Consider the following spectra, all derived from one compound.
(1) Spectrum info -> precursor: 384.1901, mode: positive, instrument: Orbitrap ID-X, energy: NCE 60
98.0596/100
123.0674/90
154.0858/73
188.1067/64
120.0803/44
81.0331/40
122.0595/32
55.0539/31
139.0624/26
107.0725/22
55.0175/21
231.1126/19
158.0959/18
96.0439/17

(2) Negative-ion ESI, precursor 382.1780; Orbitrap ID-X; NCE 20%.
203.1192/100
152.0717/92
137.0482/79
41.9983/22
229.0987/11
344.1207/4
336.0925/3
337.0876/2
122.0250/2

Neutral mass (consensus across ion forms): 383.1828 from 384.1901 as [M+H]+; 383.1853 from 382.1780 as [M-H]-
Question: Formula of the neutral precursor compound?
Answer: C21H25N3O4
Question: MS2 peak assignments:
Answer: from the [M+H]+ precursor, 188.1067 C12H14NO+, 154.0858 C8H12NO2+, 123.0674 C7H9NO+, 120.0803 C8H10N+, 98.0596 C5H8NO+
Question: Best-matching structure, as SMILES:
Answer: COc1ccc(NC(=O)NCC2CC(=O)N(c3ccc(C)cc3)C2)cc1OC
